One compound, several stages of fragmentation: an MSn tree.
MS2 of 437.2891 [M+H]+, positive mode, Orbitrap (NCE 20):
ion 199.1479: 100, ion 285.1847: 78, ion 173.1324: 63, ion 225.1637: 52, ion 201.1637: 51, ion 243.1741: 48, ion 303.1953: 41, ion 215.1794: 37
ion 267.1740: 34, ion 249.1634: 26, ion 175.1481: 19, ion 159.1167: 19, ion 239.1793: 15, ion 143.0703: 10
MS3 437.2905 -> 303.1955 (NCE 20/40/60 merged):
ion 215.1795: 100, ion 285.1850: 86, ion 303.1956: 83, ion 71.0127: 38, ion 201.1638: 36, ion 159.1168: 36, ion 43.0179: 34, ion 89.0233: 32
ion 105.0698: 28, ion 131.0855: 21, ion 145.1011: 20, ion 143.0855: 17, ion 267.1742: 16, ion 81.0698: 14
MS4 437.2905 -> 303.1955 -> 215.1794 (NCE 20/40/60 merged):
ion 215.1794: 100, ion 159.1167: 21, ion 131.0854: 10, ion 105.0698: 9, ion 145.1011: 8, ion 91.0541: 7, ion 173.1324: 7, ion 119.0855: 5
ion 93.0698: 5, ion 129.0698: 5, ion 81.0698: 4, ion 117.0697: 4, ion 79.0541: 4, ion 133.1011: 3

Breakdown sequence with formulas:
C25H41O6+ -(C6H14O3)-> C19H27O3+ -(C3H4O3)-> C16H23+
Top-ranked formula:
C25H40O6
State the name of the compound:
Simvastatin acid
Elucidated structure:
CCC(C)(C)C(=O)OC1CC(C)C=C2C=CC(C)C(CCC(O)CC(O)CC(=O)O)C21
